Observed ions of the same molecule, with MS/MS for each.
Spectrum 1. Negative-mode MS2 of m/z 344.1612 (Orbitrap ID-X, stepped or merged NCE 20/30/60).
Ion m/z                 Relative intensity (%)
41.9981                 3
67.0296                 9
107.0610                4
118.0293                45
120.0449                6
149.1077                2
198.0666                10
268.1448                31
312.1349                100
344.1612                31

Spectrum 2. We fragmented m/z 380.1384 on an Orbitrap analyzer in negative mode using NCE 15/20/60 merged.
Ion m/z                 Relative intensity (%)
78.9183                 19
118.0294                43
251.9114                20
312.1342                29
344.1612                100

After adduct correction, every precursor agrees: 345.1685 from 344.1612 as [M-H]-; 345.1690 from 380.1384 as [M+Cl]-.
1. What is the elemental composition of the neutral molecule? C18H23N3O4
2. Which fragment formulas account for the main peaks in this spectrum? from the [M-H]- precursor, 312.1349 C17H18N3O3-; 268.1448 C16H18N3O-; 198.0666 C11H8N3O-; 118.0293 C7H4NO-; 67.0296 C3H3N2-
3. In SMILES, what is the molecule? c1cc(O)cc(C(NC(=O)c2ccnn2C(CC)CC)C(=O)OC)c1
